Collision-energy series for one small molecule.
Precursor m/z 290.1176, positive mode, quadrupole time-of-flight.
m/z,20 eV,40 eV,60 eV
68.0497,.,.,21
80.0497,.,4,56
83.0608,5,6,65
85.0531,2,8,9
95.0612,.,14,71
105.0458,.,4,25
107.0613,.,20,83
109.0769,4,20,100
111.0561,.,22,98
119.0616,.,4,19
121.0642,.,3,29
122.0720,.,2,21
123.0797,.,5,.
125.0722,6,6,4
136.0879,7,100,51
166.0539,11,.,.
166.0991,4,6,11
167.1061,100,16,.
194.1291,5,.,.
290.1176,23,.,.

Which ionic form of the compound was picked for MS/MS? [M+H]+. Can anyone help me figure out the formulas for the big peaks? 166.0991 C8H12N3O+, 166.0539 C5H12NO3S+, 136.0879 C7H10N3+, 122.0720 C6H8N3+, 119.0616 C7H7N2+, 111.0561 C5H7N2O+, 109.0769 C6H9N2+, 107.0613 C6H7N2+. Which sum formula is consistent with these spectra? C11H19N3O4S. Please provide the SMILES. COCCS(=O)(=O)N1CCOC(c2cnn(C)c2)C1.
